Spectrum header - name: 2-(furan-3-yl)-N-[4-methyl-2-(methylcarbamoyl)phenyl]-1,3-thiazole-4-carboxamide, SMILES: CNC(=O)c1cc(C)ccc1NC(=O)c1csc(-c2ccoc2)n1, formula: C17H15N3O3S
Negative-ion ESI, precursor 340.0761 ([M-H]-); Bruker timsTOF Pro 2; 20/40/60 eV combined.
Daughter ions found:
(132.0453, 4) C8H6NO-|(150.0018, 21) C7H4NOS-|(189.0675, 100) C10H9N2O2-|(229.0442, 22) C12H9N2OS-|(306.0882, 3)|(322.0658, 11) C17H12N3O2S-|(340.0760, 51) C17H14N3O3S-
